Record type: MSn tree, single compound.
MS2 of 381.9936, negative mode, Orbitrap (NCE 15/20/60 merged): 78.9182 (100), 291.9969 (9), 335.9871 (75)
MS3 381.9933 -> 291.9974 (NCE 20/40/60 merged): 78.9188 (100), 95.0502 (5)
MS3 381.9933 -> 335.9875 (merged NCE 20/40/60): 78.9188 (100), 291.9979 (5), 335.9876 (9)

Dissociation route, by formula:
C15H13BrNO6- -(C2H2O4)-> C13H11BrNO2-
C15H13BrNO6- -(CH2O2)-> C14H11BrNO4-
1. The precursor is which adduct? [M+HCOO]-
2. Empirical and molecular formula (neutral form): C14H12BrNO4
3. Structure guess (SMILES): O=C(CCc1ccco1)Nc1cc(Br)cc(C(=O)O)c1
